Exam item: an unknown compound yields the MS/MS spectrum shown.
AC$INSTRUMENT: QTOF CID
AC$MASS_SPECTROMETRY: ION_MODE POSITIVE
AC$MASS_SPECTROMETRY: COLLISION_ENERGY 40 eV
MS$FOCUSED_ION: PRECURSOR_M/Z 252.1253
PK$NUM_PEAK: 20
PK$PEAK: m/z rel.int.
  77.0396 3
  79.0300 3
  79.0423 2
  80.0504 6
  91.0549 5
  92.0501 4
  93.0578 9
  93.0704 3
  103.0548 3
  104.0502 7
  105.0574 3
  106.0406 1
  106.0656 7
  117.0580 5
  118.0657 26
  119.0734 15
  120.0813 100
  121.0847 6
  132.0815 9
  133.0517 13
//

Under [M+H]+, neutral M equals 252.1253 - 1.0073 = 251.1180 Da.
Exam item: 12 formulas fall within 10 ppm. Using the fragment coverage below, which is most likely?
C11H14FN5O -0.9 ppm, 92%
C13H18ClN3 -3.6 ppm, 85%
C14H13N5 +3.7 ppm, 91%
C11H17N5S -9.7 ppm, 91%
Coverage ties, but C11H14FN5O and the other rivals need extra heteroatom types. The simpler C14H13N5 is right (+3.7 ppm; RDBE 11).
Product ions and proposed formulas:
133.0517 C6H5N4+, loss of C8H9N
132.0815 C9H10N+, loss of C5H4N4
120.0813 C8H10N+, loss of C6H4N4
119.0734 C8H9N+, loss of C6H5N4
118.0657 C8H8N+, loss of C6H6N4
106.0656 C7H8N+, loss of C7H6N4
93.0578 C6H7N+, loss of C8H7N4
Portions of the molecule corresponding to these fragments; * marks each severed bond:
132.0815 *CCC(C*)c1ccncc1
93.0578 *C(*)c1ccncc1
Structure: N#Cc1nccnc1N1CCC(c2ccncc2)C1 (C14H13N5).
